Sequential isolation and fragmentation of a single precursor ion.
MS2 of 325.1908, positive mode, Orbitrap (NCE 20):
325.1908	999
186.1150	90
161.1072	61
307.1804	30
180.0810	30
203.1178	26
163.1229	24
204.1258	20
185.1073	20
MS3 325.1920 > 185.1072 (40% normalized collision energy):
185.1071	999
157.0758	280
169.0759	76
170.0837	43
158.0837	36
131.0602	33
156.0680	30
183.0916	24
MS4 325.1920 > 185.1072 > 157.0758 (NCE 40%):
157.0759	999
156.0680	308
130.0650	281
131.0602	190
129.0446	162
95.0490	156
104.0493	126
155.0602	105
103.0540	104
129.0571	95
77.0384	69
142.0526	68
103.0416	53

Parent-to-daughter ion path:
C20H25N2O2+ -(C8H12O2)-> C12H13N2+ -(C2H4)-> C10H9N2+
{"adduct": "[M+H]+", "formula": "C20H24N2O2", "smiles": "Cc1cccc(OCC(=O)Nc2ccccc2N2CCCC2)c1C"}
